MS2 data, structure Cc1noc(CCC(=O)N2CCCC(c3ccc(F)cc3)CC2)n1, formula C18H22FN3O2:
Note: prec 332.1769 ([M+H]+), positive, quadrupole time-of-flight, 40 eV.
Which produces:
68.0497	8	C4H6N+
81.0698	2	C6H9+
83.0239	3	C3H3N2O+
97.0286	2
98.0966	4	C6H12N+
109.0453	27	C7H6F+
111.0556	6	C5H7N2O+
123.0608	8	C8H8F+
135.0606	15	C9H8F+
139.0504	41	C6H7N2O2+
149.0768	11	C10H10F+
194.1346	100	C12H17FN+
248.1462	2	C15H19FNO+
276.1395	4
Collision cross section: 177.8
